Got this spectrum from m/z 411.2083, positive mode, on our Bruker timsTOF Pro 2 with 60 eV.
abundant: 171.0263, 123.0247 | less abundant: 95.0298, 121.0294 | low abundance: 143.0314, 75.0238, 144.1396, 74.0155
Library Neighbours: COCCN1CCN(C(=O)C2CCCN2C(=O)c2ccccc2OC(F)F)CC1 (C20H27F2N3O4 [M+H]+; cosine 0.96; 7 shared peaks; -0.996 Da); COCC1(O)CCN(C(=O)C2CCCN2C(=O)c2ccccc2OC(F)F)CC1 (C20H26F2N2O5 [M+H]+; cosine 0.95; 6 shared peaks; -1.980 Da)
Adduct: [M+H]+
Formula: C21H28F2N2O4
Fragments: 171.0263 C8H5F2O2+
Name: 3-(1-{1-[2-(difluoromethoxy)benzoyl]pyrrolidine-2-carbonyl}piperidin-4-yl)propan-1-ol
Smiles: FC(F)Oc1ccccc1C(=O)N1CCCC1C(=O)N1CCC(CCCO)CC1
